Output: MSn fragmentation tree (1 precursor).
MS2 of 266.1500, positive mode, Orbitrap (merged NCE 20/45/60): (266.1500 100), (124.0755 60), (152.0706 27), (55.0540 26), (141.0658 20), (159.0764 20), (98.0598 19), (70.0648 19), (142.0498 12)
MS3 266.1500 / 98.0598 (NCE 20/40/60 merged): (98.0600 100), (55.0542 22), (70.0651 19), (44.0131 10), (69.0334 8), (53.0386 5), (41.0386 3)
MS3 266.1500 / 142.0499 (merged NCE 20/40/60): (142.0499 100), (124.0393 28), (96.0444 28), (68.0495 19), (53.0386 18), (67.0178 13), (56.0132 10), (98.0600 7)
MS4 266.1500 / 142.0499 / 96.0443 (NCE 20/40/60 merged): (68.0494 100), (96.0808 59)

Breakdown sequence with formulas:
C13H20N3O3+, minus C8H12N2O2 gives C5H8NO+
1. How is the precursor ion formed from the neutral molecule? [M+H]+
2. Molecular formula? C13H19N3O3
3. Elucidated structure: Cc1nc(C(C)C)oc1C(=O)N1CCC(C(N)=O)C1
